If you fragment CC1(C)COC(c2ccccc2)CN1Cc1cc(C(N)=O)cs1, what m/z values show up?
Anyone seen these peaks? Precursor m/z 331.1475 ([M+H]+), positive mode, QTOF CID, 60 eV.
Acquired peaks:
113.006 999 C5H5OS+
140.017 301 C6H6NOS+
85.011 260 C4H5S+
97.011 122 C5H5S+
94.996 110 C5H3S+
112.022 64 C5H6NS+
122.990 43 C6H3OS+
78.035 21
CCS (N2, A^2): 182.6
